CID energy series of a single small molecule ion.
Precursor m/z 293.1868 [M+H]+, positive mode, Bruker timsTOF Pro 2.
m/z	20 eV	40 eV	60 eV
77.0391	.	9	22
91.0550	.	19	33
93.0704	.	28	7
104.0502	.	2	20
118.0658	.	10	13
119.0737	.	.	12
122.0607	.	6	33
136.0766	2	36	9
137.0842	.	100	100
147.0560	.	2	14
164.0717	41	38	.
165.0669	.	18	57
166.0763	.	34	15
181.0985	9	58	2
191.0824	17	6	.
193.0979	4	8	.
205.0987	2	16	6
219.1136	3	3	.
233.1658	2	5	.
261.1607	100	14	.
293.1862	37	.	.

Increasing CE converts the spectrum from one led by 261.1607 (C15H21N2O2+) to one led by 137.0842 (C8H11NO+).
1. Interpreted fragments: 261.1607 C15H21N2O2+, 205.0987 C11H13N2O2+, 191.0824 C10H11N2O2+, 181.0985 C9H13N2O2+, 165.0669 C8H9N2O2+, 164.0717 C9H10NO2+, 147.0560 C8H7N2O+, 137.0842 C8H11NO+
2. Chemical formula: C16H24N2O3
3. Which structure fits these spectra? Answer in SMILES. COC(C)(CNC(=O)c1cc(O)nc(C(C)C)c1)C1CC1
